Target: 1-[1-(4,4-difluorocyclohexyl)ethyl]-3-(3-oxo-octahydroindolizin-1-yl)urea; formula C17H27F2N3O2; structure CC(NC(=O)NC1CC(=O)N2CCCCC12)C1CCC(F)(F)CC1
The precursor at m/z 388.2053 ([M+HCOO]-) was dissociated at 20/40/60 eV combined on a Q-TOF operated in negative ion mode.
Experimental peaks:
          M/Z  norm. int. %         label
      185.110            27    C9H14FN2O-
      205.116            30   C9H15F2N2O-
      342.200           100 C17H26F2N3O2-
      388.206            69
Collision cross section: 195.9
